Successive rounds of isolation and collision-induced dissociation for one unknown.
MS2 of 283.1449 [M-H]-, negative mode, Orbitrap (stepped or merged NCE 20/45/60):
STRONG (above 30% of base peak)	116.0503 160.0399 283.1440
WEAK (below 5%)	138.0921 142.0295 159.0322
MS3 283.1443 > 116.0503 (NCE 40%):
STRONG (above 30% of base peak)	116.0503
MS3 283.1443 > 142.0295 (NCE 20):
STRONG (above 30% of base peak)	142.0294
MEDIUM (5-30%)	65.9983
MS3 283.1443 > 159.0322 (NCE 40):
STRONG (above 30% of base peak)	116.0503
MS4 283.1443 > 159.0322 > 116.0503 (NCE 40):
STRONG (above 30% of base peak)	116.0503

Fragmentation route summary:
C17H19N2O2- -(C9H13NO2)-> C8H6N-
C17H19N2O2- -(C8H15NO)-> C9H4NO-
C17H19N2O2- -(C8H14N)-> C9H5NO2-
Formula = C17H20N2O2
Name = tropisetron
Smiles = CN1C2CCC1CC(OC(=O)c1c[nH]c3ccccc13)C2
